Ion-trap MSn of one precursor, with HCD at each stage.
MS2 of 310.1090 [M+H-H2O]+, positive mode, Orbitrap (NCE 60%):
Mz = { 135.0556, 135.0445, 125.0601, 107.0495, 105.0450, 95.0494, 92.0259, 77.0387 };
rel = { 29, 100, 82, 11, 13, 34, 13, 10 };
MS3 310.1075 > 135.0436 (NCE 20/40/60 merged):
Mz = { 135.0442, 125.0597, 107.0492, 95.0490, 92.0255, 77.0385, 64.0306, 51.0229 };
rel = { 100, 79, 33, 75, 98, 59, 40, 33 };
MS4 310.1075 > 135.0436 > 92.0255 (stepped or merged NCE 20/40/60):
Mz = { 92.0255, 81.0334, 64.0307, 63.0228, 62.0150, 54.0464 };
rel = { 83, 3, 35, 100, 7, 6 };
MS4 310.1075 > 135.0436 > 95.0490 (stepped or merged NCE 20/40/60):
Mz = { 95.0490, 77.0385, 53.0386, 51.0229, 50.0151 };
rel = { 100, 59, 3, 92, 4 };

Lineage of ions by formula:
C18H16NO4+ -(C10H9NO2)-> C8H7O2+ -(C2H3O)-> C6H4O+
C18H16NO4+ -(C10H9NO2)-> C8H7O2+ -(C2O)-> C6H7O+
Which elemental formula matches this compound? C18H17NO5. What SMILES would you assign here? COc1cccc(C(=O)NCC(O)c2ccc(-c3ccco3)o2)c1.
